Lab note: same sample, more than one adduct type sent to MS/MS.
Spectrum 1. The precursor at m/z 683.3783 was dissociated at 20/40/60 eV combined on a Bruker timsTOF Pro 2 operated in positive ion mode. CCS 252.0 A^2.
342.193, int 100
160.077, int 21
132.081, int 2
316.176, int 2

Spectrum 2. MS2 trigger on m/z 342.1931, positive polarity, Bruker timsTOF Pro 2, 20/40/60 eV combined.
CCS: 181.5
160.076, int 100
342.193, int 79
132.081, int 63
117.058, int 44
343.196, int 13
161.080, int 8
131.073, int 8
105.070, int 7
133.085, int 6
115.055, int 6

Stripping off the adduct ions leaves 341.1855 from 683.3783 as [2M+H]+; 341.1858 from 342.1931 as [M+H]+.
{"formula": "C18H23N5O2", "fragments": "from the [M+H]+ precursor, 160.076 C10H10NO+, 132.081 C9H10N+, 131.073 C9H9N+, 117.058 C8H7N+, 115.055 C9H7+", "smiles": "Cc1nc(C2CC2)ccc1C(=O)N(C)CC1OCCC1c1ncn[nH]1"}
